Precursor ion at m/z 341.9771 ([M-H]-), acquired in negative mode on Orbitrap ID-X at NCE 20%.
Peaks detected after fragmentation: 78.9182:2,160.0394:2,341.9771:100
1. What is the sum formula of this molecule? C16H10BrNO3
2. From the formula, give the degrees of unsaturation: 12
3. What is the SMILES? O=c1ccc2cc(NC(=O)c3cccc(Br)c3)ccc2o1
